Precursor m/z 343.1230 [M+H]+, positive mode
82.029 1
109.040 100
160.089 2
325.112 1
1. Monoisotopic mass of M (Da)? 342.1150
2. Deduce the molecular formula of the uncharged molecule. C17H18N4O2S
3. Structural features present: amide, benzene ring, pyrazole, thiazole
4. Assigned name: N-[4-(4-ethoxyphenyl)-5-methyl-1,3-thiazol-2-yl]-1-methyl-1H-pyrazole-4-carboxamide
5. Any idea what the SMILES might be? CCOc1ccc(-c2nc(NC(=O)c3cnn(C)c3)sc2C)cc1
6. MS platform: Bruker timsTOF Pro 2
7. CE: 40 eV
8. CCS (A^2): 188.5
